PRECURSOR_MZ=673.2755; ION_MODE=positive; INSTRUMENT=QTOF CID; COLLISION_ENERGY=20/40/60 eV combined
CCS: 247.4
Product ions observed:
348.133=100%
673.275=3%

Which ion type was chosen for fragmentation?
[2M+Na]+
What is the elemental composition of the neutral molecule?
C18H19N3O3
